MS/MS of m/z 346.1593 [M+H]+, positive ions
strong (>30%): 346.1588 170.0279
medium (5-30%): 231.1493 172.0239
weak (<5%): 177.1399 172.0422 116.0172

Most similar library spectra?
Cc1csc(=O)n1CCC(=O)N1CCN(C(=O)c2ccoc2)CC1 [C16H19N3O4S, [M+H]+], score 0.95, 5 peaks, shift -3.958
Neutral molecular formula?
C18H23N3O2S
Composition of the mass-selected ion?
C18H24N3O2S+
Major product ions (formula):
231.1493 C14H19N2O+; 170.0279 C7H8NO2S+
So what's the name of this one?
4-methyl-3-{3-[4-(3-methylphenyl)piperazin-1-yl]-3-oxopropyl}-2,3-dihydro-1,3-thiazol-2-one
Elucidated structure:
Cc1cccc(N2CCN(C(=O)CCn3c(C)csc3=O)CC2)c1
MS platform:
Bruker timsTOF Pro 2
CE:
20 eV
CCS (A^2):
176.4
